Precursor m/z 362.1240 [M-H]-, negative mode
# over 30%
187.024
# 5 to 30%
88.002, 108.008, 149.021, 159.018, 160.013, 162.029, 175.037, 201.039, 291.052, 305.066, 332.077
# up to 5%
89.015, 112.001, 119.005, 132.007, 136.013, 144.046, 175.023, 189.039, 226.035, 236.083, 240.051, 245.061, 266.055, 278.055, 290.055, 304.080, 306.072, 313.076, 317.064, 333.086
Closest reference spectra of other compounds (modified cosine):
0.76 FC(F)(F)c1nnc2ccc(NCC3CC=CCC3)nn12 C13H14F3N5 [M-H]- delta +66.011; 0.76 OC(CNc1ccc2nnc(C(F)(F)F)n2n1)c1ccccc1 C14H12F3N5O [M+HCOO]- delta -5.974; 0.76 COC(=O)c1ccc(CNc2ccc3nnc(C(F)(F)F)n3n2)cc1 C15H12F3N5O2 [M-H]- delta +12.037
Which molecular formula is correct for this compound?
C17H16F3N5O
Give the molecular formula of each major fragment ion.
333.086 C15H10F3N5O-; 332.077 C15H9F3N5O-; 305.066 C14H8F3N4O-; 304.080 C14H9F3N5-; 201.039 C7H4F3N4-; 187.024 C6H2F3N4-
Tentative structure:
CCOc1cccc(C2CC2Nc2ccc3nnc(C(F)(F)F)n3n2)c1
Which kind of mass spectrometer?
Bruker timsTOF Pro 2
Which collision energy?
40 eV
CCS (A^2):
182.7
